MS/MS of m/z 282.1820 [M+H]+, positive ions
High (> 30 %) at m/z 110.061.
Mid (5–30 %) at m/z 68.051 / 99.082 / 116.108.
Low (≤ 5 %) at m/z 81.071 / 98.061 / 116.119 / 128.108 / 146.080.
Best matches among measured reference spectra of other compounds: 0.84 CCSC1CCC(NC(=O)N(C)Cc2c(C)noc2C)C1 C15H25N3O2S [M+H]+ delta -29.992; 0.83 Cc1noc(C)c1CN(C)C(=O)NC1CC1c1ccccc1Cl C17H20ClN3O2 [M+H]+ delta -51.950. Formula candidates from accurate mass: C14H23N3O3 (+2.8 ppm), C12H28NO4P (-3.1 ppm), C14H23F4N (-6.9 ppm); 11 CHNOPSFCl formulas within 10 ppm. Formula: C14H23N3O3. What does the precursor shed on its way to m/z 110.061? C8H16N2O2. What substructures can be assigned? urea. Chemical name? 3-[(3,5-dimethyl-1,2-oxazol-4-yl)methyl]-3-methyl-1-[1-(oxolan-2-yl)ethyl]urea. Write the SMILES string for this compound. Cc1noc(C)c1CN(C)C(=O)NC(C)C1CCCO1. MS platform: Bruker timsTOF Pro 2. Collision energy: 40 eV. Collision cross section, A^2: 163.2.
